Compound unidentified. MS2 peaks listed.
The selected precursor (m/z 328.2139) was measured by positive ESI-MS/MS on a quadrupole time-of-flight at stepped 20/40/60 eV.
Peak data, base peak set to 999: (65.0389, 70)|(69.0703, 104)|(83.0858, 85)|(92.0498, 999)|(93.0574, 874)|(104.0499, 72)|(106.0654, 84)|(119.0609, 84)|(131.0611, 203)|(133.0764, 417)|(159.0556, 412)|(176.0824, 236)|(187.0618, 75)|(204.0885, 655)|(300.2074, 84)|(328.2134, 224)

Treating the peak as [M+H]+ leaves a neutral of 328.2139 - 1.0073 = 327.2066 Da.
Got 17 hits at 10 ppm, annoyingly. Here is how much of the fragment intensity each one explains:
C15H26FN5O2 -1.3 ppm, 65%
C18H25N5O +2.2 ppm, 100%
C16H30N3O2P -2.9 ppm, 63%
C18H33NS2 +3.6 ppm, 66%
m/z 176.0824 cannot arise from C18H33NS2, but from C18H25N5O it is readily C9H10N3O+.
The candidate C18H25N5O wins on explained fragment intensity; error +2.2 ppm, RDBE 9.
Fragment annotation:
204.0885 C9H10N5O+, loss of C9H16
187.0618 C9H7N4O+, loss of C9H19N
176.0824 C9H10N3O+, loss of C9H16N2
106.0654 C7H8N+, loss of C11H18N4O
104.0499 C7H6N+, loss of C11H20N4O
93.0574 C6H7N+, loss of C12H19N4O
92.0498 C6H6N+, loss of C12H20N4O
83.0858 C6H11+, loss of C12H15N5O
69.0703 C5H9+, loss of C13H17N5O
Substructures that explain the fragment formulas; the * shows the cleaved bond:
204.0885 *NC(=O)c1cn(Cc2cccnc2)nn1
187.0618 *C(=O)c1cn(Cc2cccnc2)nn1
93.0574 *Cc1cccnc1
92.0498 *Cc1cccnc1
Our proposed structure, CC(C)CC1(CNC(=O)c2cn(Cc3cccnc3)nn2)CCC1, matches the formula C18H25N5O.
